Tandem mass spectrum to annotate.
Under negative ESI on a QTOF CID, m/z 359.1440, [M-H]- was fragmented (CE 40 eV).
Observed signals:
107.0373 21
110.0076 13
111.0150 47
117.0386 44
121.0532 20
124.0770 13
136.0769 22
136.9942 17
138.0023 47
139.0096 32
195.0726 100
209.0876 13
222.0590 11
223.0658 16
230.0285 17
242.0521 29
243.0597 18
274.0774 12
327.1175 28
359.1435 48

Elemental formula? C19H24N2O3S. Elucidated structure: COc1ccccc1N(C)C(=O)c1sc(NC(=O)C(C)(C)C)cc1C. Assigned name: 5-(2,2-dimethylpropanamido)-N-(2-methoxyphenyl)-N,3-dimethylthiophene-2-carboxamide.
